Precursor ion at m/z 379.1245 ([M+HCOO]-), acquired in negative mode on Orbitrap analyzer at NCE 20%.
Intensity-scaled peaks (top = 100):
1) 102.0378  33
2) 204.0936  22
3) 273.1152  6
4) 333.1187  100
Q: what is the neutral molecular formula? C16H19FN4OS. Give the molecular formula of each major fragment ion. 333.1187 C16H18FN4OS-, 273.1152 C14H14FN4O-, 204.0936 C11H11FN3-, 102.0378 C4H8NS-. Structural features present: urea, thioether, benzene ring, pyrazole, aryl fluoride. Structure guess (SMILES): Cc1cc(C)n(-c2ccc(NC(=O)N3CCSCC3)cc2F)n1.
